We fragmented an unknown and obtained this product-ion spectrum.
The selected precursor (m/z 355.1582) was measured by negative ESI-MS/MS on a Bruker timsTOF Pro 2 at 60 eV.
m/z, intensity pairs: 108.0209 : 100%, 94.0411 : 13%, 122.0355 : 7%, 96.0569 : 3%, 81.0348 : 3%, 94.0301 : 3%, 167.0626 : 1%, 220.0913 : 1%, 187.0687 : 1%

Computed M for [M-H]-: 355.1582 + 1.0073 = 356.1655
formula_candidates=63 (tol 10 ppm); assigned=C16H22F2N4O3; error=-1.5 ppm; rdbe=7
Major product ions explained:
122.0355 C5H4N3O-, loss of C11H17F2NO2
108.0209 C4H2N3O-, loss of C12H19F2NO2
96.0569 C4H6N3-, loss of C12H15F2NO3
94.0411 C4H4N3-, loss of C12H17F2NO3
Structural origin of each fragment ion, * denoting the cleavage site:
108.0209 *C(=O)Nc1ccn(*)n1
96.0569 *Cn1ccc(N*)n1
94.0411 *Cn1ccc(N*)n1
Answer: C16H22F2N4O3, O=C(Nc1ccn(CC(=O)N2CCOCC2)n1)C1CCC(F)(F)CC1
